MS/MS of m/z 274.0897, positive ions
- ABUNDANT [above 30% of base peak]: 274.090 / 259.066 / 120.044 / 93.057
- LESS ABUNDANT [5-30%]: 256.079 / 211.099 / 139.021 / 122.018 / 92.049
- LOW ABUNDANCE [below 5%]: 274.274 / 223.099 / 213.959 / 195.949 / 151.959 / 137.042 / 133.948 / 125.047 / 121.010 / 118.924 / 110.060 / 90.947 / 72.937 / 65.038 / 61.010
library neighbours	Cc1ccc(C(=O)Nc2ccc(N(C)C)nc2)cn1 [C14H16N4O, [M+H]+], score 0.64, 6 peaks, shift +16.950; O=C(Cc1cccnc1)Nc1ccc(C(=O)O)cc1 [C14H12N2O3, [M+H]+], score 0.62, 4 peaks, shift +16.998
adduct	[M+H]+
neutral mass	273.0823
candidate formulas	C9H14F3NO5 (+0.1 ppm), C15H15NO2S (+0.3 ppm), C10H18F3NS2 (-3.1 ppm), C9H21Cl2N3S (-3.3 ppm); 14 CHNOPSFCl formulas within 5 ppm
formula	C15H15NO2S
groups	ketone; benzene ring; pyridine
smiles	Cc1ccc(C(=O)Cc2ccc([S+](C)[O-])cc2)cn1
instrument	Orbitrap ID-X
collision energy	stepped or merged NCE 20/30/60
